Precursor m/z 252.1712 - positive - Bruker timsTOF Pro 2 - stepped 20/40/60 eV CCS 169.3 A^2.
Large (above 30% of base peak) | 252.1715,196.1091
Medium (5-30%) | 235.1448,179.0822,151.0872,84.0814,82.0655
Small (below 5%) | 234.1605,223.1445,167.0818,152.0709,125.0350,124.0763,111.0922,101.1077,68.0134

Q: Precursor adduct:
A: [M+H]+
Q: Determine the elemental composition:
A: C13H21N3O2
Q: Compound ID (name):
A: 1-{1-[3-(butan-2-yl)-1,2-oxazole-5-carbonyl]pyrrolidin-3-yl}methanamine
Q: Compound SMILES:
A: CCC(C)c1cc(C(=O)N2CCC(CN)C2)on1
